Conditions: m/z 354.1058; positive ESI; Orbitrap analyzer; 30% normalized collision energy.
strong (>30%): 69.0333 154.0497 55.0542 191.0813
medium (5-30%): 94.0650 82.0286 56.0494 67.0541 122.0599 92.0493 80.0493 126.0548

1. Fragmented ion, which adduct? [M+H]+
2. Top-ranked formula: C16H14F3N3O3
3. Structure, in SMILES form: O=C(c1cc(C2CC2)on1)N1CC(Oc2ccnc(C(F)(F)F)c2)C1
